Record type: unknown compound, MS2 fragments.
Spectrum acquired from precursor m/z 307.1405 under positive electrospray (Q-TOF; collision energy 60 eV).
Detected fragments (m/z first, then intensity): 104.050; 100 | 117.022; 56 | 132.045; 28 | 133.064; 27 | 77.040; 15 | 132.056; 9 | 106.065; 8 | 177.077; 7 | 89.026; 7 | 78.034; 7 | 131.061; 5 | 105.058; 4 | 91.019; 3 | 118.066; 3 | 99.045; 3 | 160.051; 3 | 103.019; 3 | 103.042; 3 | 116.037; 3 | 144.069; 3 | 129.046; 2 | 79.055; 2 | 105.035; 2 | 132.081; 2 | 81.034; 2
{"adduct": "[M+H]+", "diagnostic_ions": "105.035 = benzoyl, 77.040 = phenyl", "formula": "C14H18N4O4", "rdbe": "8", "smiles": "COCC(C)(CC(=O)O)NC(=O)c1ccc2c(c1)nnn2C", "name": "4-methoxy-3-methyl-3-[(1-methyl-1H-1,2,3-benzotriazol-5-yl)formamido]butanoic acid"}
